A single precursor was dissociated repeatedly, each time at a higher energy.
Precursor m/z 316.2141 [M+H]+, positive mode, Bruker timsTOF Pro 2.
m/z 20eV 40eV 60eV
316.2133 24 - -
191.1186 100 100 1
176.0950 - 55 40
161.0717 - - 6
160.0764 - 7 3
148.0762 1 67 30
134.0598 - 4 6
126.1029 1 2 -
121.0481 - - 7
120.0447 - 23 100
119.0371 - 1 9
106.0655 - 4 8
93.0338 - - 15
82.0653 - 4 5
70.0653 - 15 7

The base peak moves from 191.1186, C11H15N2O+, at the lowest energy to 120.0447, C7H6NO+, at the highest.
1. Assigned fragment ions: 191.1186 C11H15N2O+; 176.0950 C8H10N5+; 148.0762 C9H10NO+; 120.0447 C7H6NO+; 93.0338 C6H5O+; 70.0653 C4H8N+
2. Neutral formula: C17H25N5O
3. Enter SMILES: c1ccc(N2CCN(Cc3nnc(C)n3CCC)CC2)c(O)c1
4. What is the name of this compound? 2-{4-[(5-methyl-4-propyl-4H-1,2,4-triazol-3-yl)methyl]piperazin-1-yl}phenol
